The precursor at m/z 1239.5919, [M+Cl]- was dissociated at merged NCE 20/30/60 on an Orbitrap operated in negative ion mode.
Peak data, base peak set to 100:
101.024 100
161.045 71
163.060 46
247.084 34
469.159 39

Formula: C59H96O25
Name: Hederasaponin B
Smiles: CC1OC(OC2C(CO)OC(OCC3OC(OC(=O)C45CCC(C)(C)CC4C4=CCC6C7(C)CCC(OC8OCC(O)C(O)C8OC8OC(C)C(O)C(O)C8O)C(C)(C)C7CCC6(C)C4(C)CC5)C(O)C(O)C3O)C(O)C2O)C(O)C(O)C1O
